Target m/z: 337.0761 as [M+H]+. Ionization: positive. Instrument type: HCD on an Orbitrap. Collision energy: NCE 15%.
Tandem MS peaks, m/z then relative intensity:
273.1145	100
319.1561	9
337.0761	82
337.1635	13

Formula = C14H13FN4O3S
Precursor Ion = C14H14FN4O3S+
Fragments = 273.1145 C14H14FN4O+
Groups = amide; aniline nitrogen; sulfonamide; benzene ring; pyridine; aryl fluoride
Smiles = CN1c2ccc(NC(=O)c3cncc(F)c3)cc2N(C)S1(=O)=O
